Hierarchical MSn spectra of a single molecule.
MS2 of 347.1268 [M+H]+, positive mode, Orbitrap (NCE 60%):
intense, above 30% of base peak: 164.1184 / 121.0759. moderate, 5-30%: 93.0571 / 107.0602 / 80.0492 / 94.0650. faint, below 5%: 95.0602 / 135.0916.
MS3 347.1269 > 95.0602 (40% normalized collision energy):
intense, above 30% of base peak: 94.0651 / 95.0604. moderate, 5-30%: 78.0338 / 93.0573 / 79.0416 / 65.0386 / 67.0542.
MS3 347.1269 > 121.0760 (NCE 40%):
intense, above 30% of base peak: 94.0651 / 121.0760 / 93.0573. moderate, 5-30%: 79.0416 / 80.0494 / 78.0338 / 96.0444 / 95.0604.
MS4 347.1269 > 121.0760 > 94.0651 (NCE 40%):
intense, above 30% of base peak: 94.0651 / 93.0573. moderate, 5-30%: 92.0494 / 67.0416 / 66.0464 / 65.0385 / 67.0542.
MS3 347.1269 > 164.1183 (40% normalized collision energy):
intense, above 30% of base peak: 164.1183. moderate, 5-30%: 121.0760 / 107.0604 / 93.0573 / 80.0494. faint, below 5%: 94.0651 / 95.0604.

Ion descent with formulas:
C17H20ClN4O2+ -(C12H13ClN2O2)-> C5H7N2+
C17H20ClN4O2+ -(C10H11ClN2O2)-> C7H9N2+ -(CHN)-> C6H8N+
C17H20ClN4O2+ -(C8H6ClNO2)-> C9H14N3+
1. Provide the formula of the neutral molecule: C17H19ClN4O2
2. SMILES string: COc1cc(NC(=O)N2CCN(c3ccncc3)CC2)ccc1Cl
